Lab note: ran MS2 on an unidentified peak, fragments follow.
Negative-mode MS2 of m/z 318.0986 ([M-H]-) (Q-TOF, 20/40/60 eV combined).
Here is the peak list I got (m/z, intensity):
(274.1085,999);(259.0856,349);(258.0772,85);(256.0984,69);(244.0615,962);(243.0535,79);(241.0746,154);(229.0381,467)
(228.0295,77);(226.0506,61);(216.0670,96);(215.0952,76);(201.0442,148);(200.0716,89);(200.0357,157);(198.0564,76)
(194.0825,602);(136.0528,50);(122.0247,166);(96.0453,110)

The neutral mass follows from [M-H]- as 318.0986 + 1.0073 = 319.1059 Da.
Formula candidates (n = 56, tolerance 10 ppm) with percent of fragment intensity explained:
C16H17NO6 +0.9 ppm, 97%
C9H17N7O4S -1.2 ppm, 94%
C14H19F2NO3S +1.6 ppm, 85%
C11H18ClN5O4 +3.6 ppm, 95%
C9H14FN7O5 +5.7 ppm, 78%
Fragment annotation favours C16H17NO6, with a +0.9 ppm error and RDBE of 9.
Fragments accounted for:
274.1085 C15H16NO4-, loss of carbon dioxide (CO2)
259.0856 C14H13NO4-, loss of C2H3O2
258.0772 C14H12NO4-, loss of C2H4O2
244.0615 C13H10NO4-, loss of C3H6O2
243.0535 C13H9NO4-, loss of C3H7O2
215.0952 C13H13NO2-, loss of C3H3O4
194.0825 C10H12NO3-, loss of C6H4O3
122.0247 C6H4NO2-, loss of C10H12O4
96.0453 C5H6NO-, loss of C11H10O5
Q: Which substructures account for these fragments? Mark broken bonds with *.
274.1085 *c1ccc(CNC(=O)c2cc(OC)c(OC)cc2C)o1
194.0825 *NC(=O)c1cc(OC)c(OC)cc1C
96.0453 *NCc1ccc(*)o1
Identification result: 5-{[(4,5-dimethoxy-2-methylphenyl)formamido]methyl}furan-2-carboxylic acid (C16H17NO6) with SMILES COc1cc(C)c(C(=O)NCc2ccc(C(=O)O)o2)cc1OC.
